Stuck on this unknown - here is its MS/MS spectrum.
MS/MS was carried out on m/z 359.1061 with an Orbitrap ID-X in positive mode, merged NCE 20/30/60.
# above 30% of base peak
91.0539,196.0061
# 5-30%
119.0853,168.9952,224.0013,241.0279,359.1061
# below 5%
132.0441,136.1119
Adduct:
[M+H]+
MONOISOTOPIC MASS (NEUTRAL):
358.0987
What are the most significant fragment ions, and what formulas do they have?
241.0279 C9H9N2O4S+; 224.0013 C9H6NO4S+; 196.0061 C8H6NO3S+; 119.0853 C9H11+; 91.0539 C7H7+
Characteristic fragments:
91.0539 = benzyl/tropylium
Top-ranked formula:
C18H18N2O4S
Give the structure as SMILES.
c1cccc2c1C(=O)N(CC(=O)NC(C)Cc1ccccc1)S2(=O)=O
